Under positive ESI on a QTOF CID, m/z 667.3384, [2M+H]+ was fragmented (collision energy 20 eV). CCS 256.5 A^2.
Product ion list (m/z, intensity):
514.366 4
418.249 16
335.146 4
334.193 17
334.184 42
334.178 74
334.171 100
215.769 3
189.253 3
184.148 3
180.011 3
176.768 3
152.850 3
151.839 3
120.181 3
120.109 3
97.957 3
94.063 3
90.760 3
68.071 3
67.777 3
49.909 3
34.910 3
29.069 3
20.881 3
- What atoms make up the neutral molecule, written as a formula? C18H21F2N3O
- Output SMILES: c1(F)cccc(F)c1C1CCN(C(=O)C(C)c2c(C)n[nH]c2C)C1
